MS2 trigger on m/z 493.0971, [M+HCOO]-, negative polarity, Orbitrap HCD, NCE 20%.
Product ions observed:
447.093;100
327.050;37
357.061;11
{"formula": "C21H20O11", "smiles": "O=c1cc(-c2ccc(O)c(O)c2)oc2c(C3OC(CO)C(O)C(O)C3O)c(O)cc(O)c12", "name": "Orientin", "reported_from": "Passiflora incarnata, Vitex polygama, Trollius chinensis, Retama sphaerocarpa and others"}
